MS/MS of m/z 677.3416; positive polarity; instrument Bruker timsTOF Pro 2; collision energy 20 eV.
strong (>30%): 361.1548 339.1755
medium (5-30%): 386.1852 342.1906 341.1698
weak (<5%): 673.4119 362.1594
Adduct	[2M+H]+
Neutral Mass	338.1664
Formula	C17H26N2O3S
